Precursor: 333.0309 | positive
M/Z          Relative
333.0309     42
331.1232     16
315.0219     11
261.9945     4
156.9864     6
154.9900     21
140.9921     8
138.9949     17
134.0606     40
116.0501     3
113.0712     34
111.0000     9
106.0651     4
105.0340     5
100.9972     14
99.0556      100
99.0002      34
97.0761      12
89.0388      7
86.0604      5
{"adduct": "[M+H]+", "candidate_formulas": "C12H19Cl2FOS2 (-0.7 ppm), C12H13ClN2O5S (+0.8 ppm), C11H16ClF2O3PS (+6.6 ppm); 112 CHNOPSFCl formulas within 10 ppm", "formula": "C12H13ClN2O5S", "diagnostic_ions": "105.0340 = benzoyl", "smiles": "c1(C(=O)O)ccc(S(=O)(=O)N2CN(C)C(=O)C2C)c(Cl)c1", "instrument": "Bruker timsTOF Pro 2", "collision_energy": "stepped 20/40/60 eV", "ccs": "173.7"}
